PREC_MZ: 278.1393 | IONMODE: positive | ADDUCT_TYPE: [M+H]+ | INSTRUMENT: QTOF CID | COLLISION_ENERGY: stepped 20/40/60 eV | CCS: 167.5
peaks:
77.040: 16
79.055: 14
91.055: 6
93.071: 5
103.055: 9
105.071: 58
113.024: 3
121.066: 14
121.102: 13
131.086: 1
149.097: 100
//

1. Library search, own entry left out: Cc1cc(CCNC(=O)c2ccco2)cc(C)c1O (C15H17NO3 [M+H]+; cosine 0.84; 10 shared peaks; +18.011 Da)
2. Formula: C15H19NO4
3. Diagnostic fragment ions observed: 91.055 = benzyl/tropylium; 77.040 = phenyl
4. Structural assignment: c1c(C)ccc(CNC(=O)C2CC2C(=O)O)c1OCC
